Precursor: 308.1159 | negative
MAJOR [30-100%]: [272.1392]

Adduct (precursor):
[M+Cl]-
Neutral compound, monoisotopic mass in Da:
273.1477
Molecular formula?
C15H19N3O2
Identify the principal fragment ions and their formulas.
272.1392 C15H18N3O2-
What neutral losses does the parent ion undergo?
ClH (hydrogen chloride) to 272.1392
Groups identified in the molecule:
benzene ring, pyrimidine
Give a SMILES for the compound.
CC(C)n1c(=O)cc(NC(C)c2ccccc2)[nH]c1=O
Substance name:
Mavacamten
Instrument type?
Orbitrap ID-X
Which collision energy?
NCE 15%
